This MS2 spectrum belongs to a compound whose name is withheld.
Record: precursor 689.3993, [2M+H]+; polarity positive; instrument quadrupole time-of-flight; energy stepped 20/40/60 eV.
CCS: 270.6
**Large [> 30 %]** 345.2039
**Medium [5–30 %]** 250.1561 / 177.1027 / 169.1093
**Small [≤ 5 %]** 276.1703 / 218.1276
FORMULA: C17H24N6O2
SMILES: COC1CC(c2ncn[nH]2)N(C(=O)c2cc(C3CCCCC3)n[nH]2)C1
